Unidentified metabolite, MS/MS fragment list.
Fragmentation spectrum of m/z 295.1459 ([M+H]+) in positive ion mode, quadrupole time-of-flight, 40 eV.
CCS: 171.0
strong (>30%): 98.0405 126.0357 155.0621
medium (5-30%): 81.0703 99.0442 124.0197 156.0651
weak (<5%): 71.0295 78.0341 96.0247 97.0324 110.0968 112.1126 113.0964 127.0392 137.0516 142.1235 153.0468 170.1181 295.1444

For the [M+H]+ case the neutral comes to 295.1459 - 1.0073 = 294.1386 Da.
Tolerance 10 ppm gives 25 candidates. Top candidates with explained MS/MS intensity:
C15H19FN2O3 +2.2 ppm, 100%
C9H20FN6O2P +5.7 ppm, 98%
C8H16F2N8O2 +7.5 ppm, 98%
Assigned: C15H19FN2O3; ppm error +2.2; rings + double bonds 7.
Peak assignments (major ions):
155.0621 C7H8FN2O+, loss of C8H12O2
126.0357 C6H5FNO+, loss of C9H15NO2
124.0197 C6H3FNO+, loss of C9H17NO2
98.0405 C5H5FN+, loss of C10H15NO3
97.0324 C5H4FN+, loss of C10H16NO3
96.0247 C5H3FN+, loss of C10H17NO3
81.0703 C6H9+, loss of C9H11FN2O3
These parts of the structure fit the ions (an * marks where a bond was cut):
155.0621 *N(C)C(=O)c1cncc(F)c1
126.0357 *C(=O)c1cncc(F)c1
124.0197 *C(=O)c1cncc(F)c1
98.0405 *c1cncc(F)c1
It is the C15H19FN2O3 compound drawn as COC(=O)C1(N(C)C(=O)c2cncc(F)c2)CCCCC1.
